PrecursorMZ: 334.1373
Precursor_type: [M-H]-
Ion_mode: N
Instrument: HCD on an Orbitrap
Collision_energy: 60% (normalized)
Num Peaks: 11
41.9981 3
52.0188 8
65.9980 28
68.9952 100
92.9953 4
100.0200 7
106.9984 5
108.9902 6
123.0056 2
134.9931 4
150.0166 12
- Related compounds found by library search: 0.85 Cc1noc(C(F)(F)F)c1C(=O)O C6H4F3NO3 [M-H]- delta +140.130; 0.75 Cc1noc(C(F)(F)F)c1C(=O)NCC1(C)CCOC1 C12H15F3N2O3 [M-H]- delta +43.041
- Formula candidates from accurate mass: C8H21F3N7O2P (-0.2 ppm), C12H25N5O2S2 (-1.2 ppm), C18H23FNO2P (-1.4 ppm), C11H21N5O7 (+1.4 ppm), C14H20F3N3O3 (-3.3 ppm); 23 CHNOPSFCl formulas within 5 ppm
- Give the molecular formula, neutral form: C14H20F3N3O3
- Give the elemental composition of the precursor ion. C14H19F3N3O3-
- Annotate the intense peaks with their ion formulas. 134.9931 C4F3NO-, 106.9984 C3F3N-, 68.9952 CF3-, 52.0188 C3H2N-
- Which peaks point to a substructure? 41.9981 = cyanate
- RDB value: 5
- Detected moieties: amide; tertiary amine; morpholine; trifluoromethyl
- Assigned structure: Cc1noc(C(F)(F)F)c1C(=O)NCC(C)(C)N1CCOCC1
